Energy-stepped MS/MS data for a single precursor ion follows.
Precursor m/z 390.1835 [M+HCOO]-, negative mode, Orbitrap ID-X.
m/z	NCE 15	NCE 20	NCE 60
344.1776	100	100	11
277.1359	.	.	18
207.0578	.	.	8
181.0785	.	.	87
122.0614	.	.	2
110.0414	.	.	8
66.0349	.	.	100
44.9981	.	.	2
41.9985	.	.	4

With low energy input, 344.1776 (C19H23FN3O2-) is the prominent product ion; with high energy input, 66.0349 (C4H4N-) is.
Question: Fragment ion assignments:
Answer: 344.1776 C19H23FN3O2-; 277.1359 C15H18FN2O2-; 181.0785 C9H10FN2O-; 66.0349 C4H4N-
Question: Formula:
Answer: C19H24FN3O2
Question: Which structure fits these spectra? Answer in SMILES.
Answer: CC(C)CC(C(=O)Nc1ccc(F)c(C(=O)N(C)C)c1)n1cccc1
